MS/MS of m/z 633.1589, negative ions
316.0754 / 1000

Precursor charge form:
[2M-H]-
Which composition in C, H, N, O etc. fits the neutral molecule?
C17H16ClNO3
Key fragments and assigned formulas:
316.0754 C17H15ClNO3-
Instrument:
Bruker timsTOF Pro 2
Energy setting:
40 eV
Collision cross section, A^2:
243.1
